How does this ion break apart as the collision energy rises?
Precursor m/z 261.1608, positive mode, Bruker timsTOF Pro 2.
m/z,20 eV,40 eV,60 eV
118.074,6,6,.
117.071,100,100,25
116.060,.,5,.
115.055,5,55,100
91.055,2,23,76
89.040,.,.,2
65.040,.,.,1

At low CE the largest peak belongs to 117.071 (C9H9+); by high CE, 115.055 (C9H7+) is largest.
Which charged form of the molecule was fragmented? [M+H]+
Which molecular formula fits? C15H20N2O2
Write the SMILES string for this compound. CC1OCCN(CC=Cc2ccccc2)C1C(N)=O
